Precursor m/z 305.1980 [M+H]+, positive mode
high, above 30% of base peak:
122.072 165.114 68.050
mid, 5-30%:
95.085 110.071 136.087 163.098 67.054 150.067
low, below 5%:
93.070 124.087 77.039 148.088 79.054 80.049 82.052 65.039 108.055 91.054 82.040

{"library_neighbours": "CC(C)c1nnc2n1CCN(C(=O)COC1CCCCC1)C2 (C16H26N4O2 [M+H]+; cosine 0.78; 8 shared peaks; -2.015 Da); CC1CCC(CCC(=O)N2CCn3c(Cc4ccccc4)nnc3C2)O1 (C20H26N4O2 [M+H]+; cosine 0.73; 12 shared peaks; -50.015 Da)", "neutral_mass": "304.1899", "formula": "C16H24N4O2", "smiles": "O=C(C(O)C1CCCCC1)N1CCn2c(nnc2C2CC2)C1", "name": "2-cyclohexyl-1-{3-cyclopropyl-5H,6H,7H,8H-[1,2,4]triazolo[4,3-a]pyrazin-7-yl}-2-hydroxyethan-1-one", "instrument": "Bruker timsTOF Pro 2", "collision_energy": "60 eV", "ccs": "177.8"}
